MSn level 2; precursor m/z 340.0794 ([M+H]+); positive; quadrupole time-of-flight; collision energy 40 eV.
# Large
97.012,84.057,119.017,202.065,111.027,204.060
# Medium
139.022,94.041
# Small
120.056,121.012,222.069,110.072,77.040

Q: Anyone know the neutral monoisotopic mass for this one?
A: 339.0711
Q: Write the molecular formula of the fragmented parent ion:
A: C14H18N3O3S2+
Q: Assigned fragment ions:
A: 119.017 C4H7O2S+, 97.012 C5H5S+, 84.057 C3H6N3+
Q: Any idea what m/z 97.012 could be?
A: C5H5S+
Q: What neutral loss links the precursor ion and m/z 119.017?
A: C10H11N3OS
Q: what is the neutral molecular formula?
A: C14H17N3O3S2
Q: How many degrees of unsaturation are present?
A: 8
Q: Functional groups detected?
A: amide, sulfone, thiophene, pyrazole
Q: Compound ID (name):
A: N-[1-(1,1-dioxo-1lambda6-thiolan-3-yl)-1H-pyrazol-5-yl]-3-(thiophen-3-yl)propanamide
Q: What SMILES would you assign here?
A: O=C(CCc1ccsc1)Nc1ccnn1C1CCS(=O)(=O)C1
